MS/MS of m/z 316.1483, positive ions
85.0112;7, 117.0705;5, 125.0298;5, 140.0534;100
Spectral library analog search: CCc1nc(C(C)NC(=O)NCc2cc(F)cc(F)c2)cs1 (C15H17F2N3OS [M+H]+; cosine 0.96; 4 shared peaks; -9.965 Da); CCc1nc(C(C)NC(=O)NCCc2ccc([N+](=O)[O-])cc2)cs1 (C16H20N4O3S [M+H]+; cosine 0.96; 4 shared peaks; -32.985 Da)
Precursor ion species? [M+H]+
Formula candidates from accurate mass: C17H21N3OS (+1.6 ppm), C14H22FN3O2S (-2.1 ppm), C16H23ClFNO2 (+2.8 ppm), C22H18FN (-4.1 ppm), C8H20F2N7O2P (+8.3 ppm); 34 CHNOPSFCl formulas within 10 ppm
Which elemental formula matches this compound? C17H21N3OS
Fragment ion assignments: 140.0534 C7H10NS+; 125.0298 C6H7NS+; 117.0705 C9H9+
Substructure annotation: urea; benzene ring; thiazole
SMILES: CCc1nc(C(C)NC(=O)NC2Cc3ccccc3C2)cs1
Proposed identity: 1-(2,3-dihydro-1H-inden-2-yl)-3-[1-(2-ethyl-1,3-thiazol-4-yl)ethyl]urea
Instrument: Bruker timsTOF Pro 2
Which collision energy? 40 eV
Collision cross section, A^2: 178.8
